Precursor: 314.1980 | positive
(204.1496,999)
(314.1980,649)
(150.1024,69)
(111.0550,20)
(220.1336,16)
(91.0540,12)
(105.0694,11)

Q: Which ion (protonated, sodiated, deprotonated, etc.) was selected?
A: [M+H]+
Q: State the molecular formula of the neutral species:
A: C17H23N5O
Q: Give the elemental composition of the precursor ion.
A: C17H24N5O+
Q: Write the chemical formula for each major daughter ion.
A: 204.1496 C12H18N3+, 150.1024 C8H12N3+
Q: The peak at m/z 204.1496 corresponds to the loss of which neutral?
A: C5H6N2O
Q: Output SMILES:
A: Cc1cnc(OC2CCN(c3ccnc(C(C)C)n3)CC2)nc1
Q: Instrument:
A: Orbitrap ID-X
Q: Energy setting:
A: 20% (normalized)
